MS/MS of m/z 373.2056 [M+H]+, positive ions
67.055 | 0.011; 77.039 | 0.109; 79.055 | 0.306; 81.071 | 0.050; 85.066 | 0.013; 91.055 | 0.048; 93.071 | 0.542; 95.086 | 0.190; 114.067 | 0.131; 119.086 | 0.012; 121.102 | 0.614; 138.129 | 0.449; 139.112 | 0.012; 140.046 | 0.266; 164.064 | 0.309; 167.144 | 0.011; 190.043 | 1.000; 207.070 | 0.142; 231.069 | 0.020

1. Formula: C17H26F2N4O3
2. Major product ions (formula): 207.070 C6H9F2N4O2+; 190.043 C6H6F2N3O2+; 164.064 C5H8F2N3O+; 138.129 C9H16N+; 114.067 C4H8N3O+; 95.086 C7H11+; 81.071 C6H9+
3. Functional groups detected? urea, pyrazole
4. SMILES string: C1CCCC2(C1)C(NC(=O)Nc1cc(OC(F)F)n(C)n1)CC2OCC
5. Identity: 1-[5-(difluoromethoxy)-1-methyl-1H-pyrazol-3-yl]-3-{3-ethoxyspiro[3.5]nonan-1-yl}urea
6. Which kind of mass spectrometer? Bruker timsTOF Pro 2
7. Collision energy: 40 eV
8. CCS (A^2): 187.4
